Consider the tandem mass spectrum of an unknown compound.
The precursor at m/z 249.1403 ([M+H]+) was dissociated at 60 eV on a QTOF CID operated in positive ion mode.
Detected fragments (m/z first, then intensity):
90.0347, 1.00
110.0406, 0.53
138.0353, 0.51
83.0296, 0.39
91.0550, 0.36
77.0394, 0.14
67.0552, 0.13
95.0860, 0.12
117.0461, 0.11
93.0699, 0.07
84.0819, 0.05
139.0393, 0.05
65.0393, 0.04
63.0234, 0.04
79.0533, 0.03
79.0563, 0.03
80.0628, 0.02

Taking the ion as [M+H]+, the neutral mass is 249.1403 - 1.0073 = 248.1330 Da.
The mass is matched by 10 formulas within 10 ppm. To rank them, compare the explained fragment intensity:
C14H17FN2O +2.1 ppm, 99%
C11H18F2N2O2 -2.5 ppm, 83%
C17H16N2 +6.8 ppm, 73%
C7H14F2N8 +8.4 ppm, 69%
C14H17FN2O explains the most fragment signal, so it is taken as the formula (+2.1 ppm, 7 rings plus double bonds).
Key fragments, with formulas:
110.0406 C6H5FN+, loss of C8H13NO
95.0860 C7H11+, loss of C7H7FN2O
93.0699 C7H9+, loss of C7H9FN2O
84.0819 C5H10N+, loss of C9H8FNO
79.0533 C6H7+, loss of C8H11FN2O
67.0552 C5H7+, loss of C9H11FN2O
63.0234 C5H3+, loss of C9H15FN2O
Note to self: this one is N#Cc1c(F)cccc1NC1(CCO)CCCC1, C14H17FN2O.
